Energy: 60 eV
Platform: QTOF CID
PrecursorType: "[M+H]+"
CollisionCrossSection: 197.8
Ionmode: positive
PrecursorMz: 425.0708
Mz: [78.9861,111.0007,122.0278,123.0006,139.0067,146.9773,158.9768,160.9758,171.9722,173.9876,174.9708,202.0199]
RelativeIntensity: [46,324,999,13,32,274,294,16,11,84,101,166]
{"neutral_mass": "424.0626", "precursor_ion": "C16H23Cl2N2O5S+", "fragments": "202.0199 C9H10Cl2N+, 158.9768 C7H5Cl2+, 122.0278 C3H8NO2S+", "formula": "C16H22Cl2N2O5S", "rdbe": "6", "groups": "ester, amide, sulfonamide, benzene ring, aryl chloride", "smiles": "CCOC(=O)C(c1cc(Cl)cc(Cl)c1)N(CC)C(=O)CN(C)S(C)(=O)=O", "name": "ethyl 2-(3,5-dichlorophenyl)-2-[N-ethyl-2-(N-methylmethanesulfonamido)acetamido]acetate"}
